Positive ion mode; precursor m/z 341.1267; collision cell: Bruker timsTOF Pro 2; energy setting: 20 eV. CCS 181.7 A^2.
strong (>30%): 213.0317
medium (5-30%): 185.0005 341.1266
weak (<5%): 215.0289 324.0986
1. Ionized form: [M+H]+
2. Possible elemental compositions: C15H21FN4S2 (+0.8 ppm), C16H21ClN2O4 (+1.3 ppm), C15H26Cl2O4 (-4.1 ppm), C10H21F4N2O4P (+5.6 ppm), C12H17ClN8O2 (+9.2 ppm); 69 CHNOPSFCl formulas within 10 ppm
3. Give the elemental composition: C16H21ClN2O4
4. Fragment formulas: 213.0317 C10H10ClO3+, 185.0005 C8H6ClO3+
5. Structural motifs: amide, methoxy, benzene ring, pyrrolidine, aryl chloride
6. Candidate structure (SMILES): CCOc1c(Cl)cc(C(=O)N2CC(C)C(C(N)=O)C2)cc1OC
